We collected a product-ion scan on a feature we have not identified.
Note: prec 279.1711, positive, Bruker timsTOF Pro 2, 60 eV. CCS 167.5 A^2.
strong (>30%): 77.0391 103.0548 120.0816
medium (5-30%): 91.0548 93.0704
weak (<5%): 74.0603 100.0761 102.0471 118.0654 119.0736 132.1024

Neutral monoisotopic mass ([M+H]+): 279.1711 - 1.0073 = 278.1638 Da
Formula: C15H22N2O3, +2.8 ppm, RDBE 6 (one of 13 candidates at 10 ppm).
Interpretation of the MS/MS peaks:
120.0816 C8H10N+, loss of C7H13NO3; phenylalanine immonium
119.0736 C8H9N+, loss of C7H14NO3
103.0548 C8H7+, loss of C7H16N2O3
100.0761 C5H10NO+, loss of C10H13NO2; methylene-morpholinium
93.0704 C7H9+, loss of C8H14N2O3
91.0548 C7H7+, loss of C8H16N2O3; benzyl/tropylium
77.0391 C6H5+, loss of C9H18N2O3; phenyl
Product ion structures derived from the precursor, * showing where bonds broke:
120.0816 *C(N)Cc1ccccc1
119.0736 *C(N)Cc1ccccc1
103.0548 *C(*)Cc1ccccc1
100.0761 *CC1CN(*)CCO1
Assigned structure COCC1CN(C(=O)C(N)Cc2ccccc2)CCO1; molecular formula C15H22N2O3.
